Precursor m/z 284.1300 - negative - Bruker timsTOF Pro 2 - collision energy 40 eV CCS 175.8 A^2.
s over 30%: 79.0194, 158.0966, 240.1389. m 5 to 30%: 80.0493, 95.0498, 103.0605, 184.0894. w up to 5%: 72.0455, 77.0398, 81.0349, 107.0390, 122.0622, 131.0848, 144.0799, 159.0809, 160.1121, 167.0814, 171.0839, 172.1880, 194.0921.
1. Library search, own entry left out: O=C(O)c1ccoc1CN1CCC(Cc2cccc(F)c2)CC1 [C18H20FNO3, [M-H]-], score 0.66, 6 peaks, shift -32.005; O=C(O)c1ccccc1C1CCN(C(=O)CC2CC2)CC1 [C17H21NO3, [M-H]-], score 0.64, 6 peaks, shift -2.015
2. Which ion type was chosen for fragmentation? [M-H]-
3. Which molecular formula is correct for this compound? C17H19NO3
4. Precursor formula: C17H18NO3-
5. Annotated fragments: 240.1389 C16H18NO-, 158.0966 C11H12N-, 81.0349 C5H5O-, 80.0493 C5H6N-, 79.0194 C5H3O-
6. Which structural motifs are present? carboxylic acid; tertiary amine; benzene ring; piperidine; furan
7. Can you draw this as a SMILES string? O=C(O)c1occc1CN1CCC(c2ccccc2)CC1
